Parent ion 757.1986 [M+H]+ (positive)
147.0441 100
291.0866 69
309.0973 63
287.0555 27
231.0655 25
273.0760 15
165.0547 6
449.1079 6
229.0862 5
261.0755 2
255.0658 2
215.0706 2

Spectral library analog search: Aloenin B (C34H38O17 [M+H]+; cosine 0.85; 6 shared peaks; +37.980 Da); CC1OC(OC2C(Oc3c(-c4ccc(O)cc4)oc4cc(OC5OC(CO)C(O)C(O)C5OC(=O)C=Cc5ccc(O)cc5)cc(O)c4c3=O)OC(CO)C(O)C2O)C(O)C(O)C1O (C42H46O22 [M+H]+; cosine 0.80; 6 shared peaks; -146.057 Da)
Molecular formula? C36H36O18
Compound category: Flavonoids / Flavonoid glycosides
npclassifier: Shikimates and Phenylpropanoids / Flavonoids
Can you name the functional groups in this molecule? ester, phenol, alcohol, glycoside, benzene ring
SMILES: C(=O)(C=Cc1ccc(O)cc1)OC1C(Oc2c(-c3ccc(O)cc3)oc3cc(OC4OC(CO)C(O)C(O)C4O)cc(O)c3c2=O)OC(CO)C(O)C1O
Which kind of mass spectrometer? Orbitrap ID-X
Energy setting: 20% (normalized)
